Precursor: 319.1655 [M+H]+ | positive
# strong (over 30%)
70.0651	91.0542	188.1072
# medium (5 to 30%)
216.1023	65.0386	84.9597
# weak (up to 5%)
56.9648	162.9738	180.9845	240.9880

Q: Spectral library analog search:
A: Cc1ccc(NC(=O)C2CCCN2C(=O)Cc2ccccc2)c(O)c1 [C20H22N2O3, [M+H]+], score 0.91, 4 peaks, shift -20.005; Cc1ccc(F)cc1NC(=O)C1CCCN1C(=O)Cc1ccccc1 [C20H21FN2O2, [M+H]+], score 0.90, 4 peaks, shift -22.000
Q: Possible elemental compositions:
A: C17H22N2O4 (+0.8 ppm), C18H18N6 (-3.4 ppm), C12H23ClN6O2 (+3.5 ppm), C11H23N6O3P (+4.1 ppm), C16H27ClO4 (-4.9 ppm); 18 CHNOPSFCl formulas within 5 ppm
Q: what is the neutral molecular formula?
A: C17H22N2O4
Q: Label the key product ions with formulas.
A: 216.1023 C13H14NO2+; 188.1072 C12H14NO+; 91.0542 C7H7+; 70.0651 C4H8N+; 65.0386 C5H5+
Q: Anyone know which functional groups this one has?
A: ester; amide; benzene ring; pyrrolidine
Q: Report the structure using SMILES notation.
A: CCOC(=O)CNC(=O)C1CCCN1C(=O)Cc1ccccc1
Q: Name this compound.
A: Noopept
Q: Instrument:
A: Orbitrap ID-X, MSn scans merged into one pseudo-MS2
Q: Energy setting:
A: merged NCE 15/20/40/60
